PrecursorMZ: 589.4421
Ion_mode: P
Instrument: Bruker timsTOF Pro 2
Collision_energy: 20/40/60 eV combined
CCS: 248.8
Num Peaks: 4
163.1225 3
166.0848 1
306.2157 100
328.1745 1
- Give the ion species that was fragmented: [2M+Na]+
- Neutral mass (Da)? 283.2260
- Based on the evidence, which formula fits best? C15H29N3O2
- Formula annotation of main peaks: 306.2157 C15H29N3NaO2+
- IHD? 3
- Moieties: methoxy, tertiary amine, urea, pyrrolidine
- Identify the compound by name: N-(2-methoxy-3-methylbutyl)-[1,3'-bipyrrolidine]-1'-carboxamide
- Molecular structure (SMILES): COC(CNC(=O)N1CCC(N2CCCC2)C1)C(C)C
